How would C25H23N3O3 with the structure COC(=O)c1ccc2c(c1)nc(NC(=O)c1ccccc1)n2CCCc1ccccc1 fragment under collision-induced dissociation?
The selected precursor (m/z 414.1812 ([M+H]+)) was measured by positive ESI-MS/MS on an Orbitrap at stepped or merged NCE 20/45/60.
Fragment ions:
strong (>30%): 105.0333 [C7H5O+]
medium (5-30%): 77.0384 [C6H5+] 91.0540 [C7H7+] 95.0489 98.0962 414.1813 [C25H24N3O3+]
weak (<5%): 79.0540 [C6H7+] 81.0697 232.0975 301.0301
